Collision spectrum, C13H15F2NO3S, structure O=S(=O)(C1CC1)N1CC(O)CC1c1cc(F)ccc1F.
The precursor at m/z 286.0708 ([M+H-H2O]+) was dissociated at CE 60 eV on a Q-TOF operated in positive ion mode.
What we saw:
(179.056,10) / (164.043,24) / (163.039,37) / (158.040,22) / (151.037,17) / (133.045,100) / (127.036,32) / (114.030,19)
CCS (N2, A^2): 158.8
